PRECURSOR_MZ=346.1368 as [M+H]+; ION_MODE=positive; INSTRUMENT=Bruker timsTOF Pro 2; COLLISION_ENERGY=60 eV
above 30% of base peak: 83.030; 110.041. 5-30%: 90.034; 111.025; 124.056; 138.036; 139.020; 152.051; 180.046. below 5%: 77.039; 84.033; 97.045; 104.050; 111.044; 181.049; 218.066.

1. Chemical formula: C18H17F2N3O2
2. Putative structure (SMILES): CC(=O)Nc1ccc(F)c(C(=O)Nc2c(F)cccc2NC2CC2)c1
3. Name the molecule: N-[2-(cyclopropylamino)-6-fluorophenyl]-5-acetamido-2-fluorobenzamide
